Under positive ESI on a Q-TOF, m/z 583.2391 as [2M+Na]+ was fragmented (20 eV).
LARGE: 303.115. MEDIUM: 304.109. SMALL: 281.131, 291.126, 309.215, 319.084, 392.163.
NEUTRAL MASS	280.1245
FORMULA	C14H20N2O2S
